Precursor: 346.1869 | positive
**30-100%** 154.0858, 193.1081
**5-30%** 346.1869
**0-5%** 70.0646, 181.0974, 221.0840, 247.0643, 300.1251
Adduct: [M+H]+
Formula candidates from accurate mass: C17H31NO2S2 (0.0 ppm), C14H27ClF3N3O (+0.4 ppm), C17H23N5O3 (-1.4 ppm), C12H26F3N5OS (-4.0 ppm); 19 CHNOPSFCl formulas within 5 ppm
Candidate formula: C17H23N5O3
Translate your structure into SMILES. COc1cc(NC(=O)Nc2c(C)nc(N(C)C)nc2C)cc(OC)c1
Instrument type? Orbitrap ID-X
Energy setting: 30% (normalized)
